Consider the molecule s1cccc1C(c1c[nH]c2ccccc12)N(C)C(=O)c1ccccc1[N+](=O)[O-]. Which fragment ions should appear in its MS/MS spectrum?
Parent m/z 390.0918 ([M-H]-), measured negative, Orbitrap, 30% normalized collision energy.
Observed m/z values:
m/z (Th)	Relative	Ion
45.9928	58	NO2-
92.0259	55
122.0237	100
179.0448	40
